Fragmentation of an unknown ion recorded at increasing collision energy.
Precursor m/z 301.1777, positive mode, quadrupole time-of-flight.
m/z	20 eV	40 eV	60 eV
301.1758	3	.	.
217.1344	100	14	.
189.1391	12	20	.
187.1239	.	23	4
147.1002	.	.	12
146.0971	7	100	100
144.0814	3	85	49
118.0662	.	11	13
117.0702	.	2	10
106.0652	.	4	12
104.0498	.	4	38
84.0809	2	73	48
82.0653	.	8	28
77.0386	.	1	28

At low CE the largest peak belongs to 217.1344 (C13H17N2O+); by high CE, 146.0971 (C10H12N+) is largest.
ADDUCT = [M+H]+
FRAGMENTS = 217.1344 C13H17N2O+; 189.1391 C12H17N2+; 187.1239 C12H15N2+; 146.0971 C10H12N+; 144.0814 C10H10N+; 118.0662 C8H8N+; 106.0652 C7H8N+; 104.0498 C7H6N+
FORMULA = C15H20N6O
SMILES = CN(Cc1nnnn1C)C1CCCN(c2ccccc2)C1=O
